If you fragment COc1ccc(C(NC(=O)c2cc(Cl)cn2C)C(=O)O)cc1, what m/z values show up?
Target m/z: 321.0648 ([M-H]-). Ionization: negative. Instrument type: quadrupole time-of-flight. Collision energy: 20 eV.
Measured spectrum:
277.0749; 100 C14H14ClN2O2- / 114.0120; 18 C5H5ClN- / 114.0082; 5
Ion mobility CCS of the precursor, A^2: 277.6
